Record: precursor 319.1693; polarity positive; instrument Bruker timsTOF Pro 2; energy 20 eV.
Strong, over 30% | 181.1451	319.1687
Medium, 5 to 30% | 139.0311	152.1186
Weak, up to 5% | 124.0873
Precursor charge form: [M+H]+. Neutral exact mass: 318.1611. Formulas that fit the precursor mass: C14H24ClFN4O (-0.8 ppm), C12H20F2N6O2 (+1.4 ppm), C17H23ClN4 (+2.8 ppm), C7H21ClF2N10 (+4.1 ppm); 33 CHNOPSFCl formulas within 10 ppm. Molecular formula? C17H23ClN4. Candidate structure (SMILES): CCn1cnnc1C1CCCN(C(C)c2cccc(Cl)c2)C1. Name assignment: 1-[1-(3-chlorophenyl)ethyl]-3-(4-ethyl-4H-1,2,4-triazol-3-yl)piperidine.
